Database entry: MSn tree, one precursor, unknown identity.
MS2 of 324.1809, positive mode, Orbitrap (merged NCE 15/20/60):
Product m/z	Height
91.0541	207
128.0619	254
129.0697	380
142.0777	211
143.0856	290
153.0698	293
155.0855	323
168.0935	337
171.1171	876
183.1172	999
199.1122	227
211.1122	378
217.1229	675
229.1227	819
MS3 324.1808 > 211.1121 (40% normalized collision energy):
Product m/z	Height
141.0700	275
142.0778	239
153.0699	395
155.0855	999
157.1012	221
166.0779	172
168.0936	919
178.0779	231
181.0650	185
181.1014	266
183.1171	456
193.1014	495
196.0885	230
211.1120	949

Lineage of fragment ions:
C17H26NO5+ -(C2H11NO4)-> C15H15O+
adduct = [M+NH4]+
formula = C17H22O5
np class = Terpenoids / Sesquiterpenoids
name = Perymeniolide
smiles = C=C1C(=O)OC2C=C(COC(C)=O)CCC=C(CO)CCC12
reported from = Perymenium mendezii, Dicoma tomentosa, Dicoma schinzii, among others
